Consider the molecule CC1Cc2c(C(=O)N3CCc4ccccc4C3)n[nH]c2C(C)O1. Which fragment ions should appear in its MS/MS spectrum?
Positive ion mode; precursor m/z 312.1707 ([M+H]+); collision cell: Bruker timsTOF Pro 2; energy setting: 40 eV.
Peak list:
127.049 / 2 | 134.097 / 7 | 135.056 / 60 | 179.083 / 100 | 181.090 / 2
